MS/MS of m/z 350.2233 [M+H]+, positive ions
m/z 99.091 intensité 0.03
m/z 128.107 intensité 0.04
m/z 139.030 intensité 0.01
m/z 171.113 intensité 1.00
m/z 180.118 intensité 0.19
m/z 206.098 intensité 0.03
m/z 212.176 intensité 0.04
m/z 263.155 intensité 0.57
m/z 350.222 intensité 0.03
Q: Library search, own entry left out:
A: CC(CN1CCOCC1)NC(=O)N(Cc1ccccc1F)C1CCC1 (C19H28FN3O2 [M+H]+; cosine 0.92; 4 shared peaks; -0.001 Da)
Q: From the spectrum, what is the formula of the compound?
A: C19H28FN3O2
Q: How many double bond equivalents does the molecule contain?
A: 7
Q: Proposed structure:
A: c1cc(F)ccc1CC1CCCN1C(=O)NC(C)CN1CCOCC1
Q: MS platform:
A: Orbitrap ID-X
Q: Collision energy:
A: NCE 30
